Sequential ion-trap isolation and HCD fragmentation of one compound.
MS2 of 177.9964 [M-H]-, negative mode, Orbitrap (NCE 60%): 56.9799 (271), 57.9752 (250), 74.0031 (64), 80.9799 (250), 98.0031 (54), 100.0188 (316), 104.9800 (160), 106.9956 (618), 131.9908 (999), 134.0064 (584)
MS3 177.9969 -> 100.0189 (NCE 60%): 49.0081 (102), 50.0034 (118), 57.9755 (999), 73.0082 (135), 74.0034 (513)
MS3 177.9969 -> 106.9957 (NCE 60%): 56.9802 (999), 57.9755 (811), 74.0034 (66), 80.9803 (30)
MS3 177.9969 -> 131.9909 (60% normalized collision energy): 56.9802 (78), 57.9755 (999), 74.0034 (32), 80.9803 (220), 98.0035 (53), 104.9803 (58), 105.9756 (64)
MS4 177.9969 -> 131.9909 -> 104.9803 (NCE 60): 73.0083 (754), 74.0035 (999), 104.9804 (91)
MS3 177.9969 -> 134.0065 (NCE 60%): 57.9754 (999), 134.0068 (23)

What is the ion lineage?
C8H4NO2S- -(CH2O2)-> C7H2NS- -(CHN)-> C6HS-
C8H4NO2S- -(CO2)-> C7H4NS-
Question: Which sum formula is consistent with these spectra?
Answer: C8H5NO2S
Question: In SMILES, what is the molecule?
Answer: c1(C(=O)O)ccc2cnsc2c1
